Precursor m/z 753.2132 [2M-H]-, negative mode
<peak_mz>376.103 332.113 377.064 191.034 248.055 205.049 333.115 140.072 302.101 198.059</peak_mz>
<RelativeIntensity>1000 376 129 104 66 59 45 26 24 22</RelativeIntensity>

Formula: C19H20FNO4S
Rdbe: 10
Smiles: Cc1sc(C(=O)N(CC(=O)O)C2CCOCC2)cc1-c1ccc(F)cc1
Instrument: Bruker timsTOF Pro 2
Collision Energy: 40 eV
Ccs: 263.0
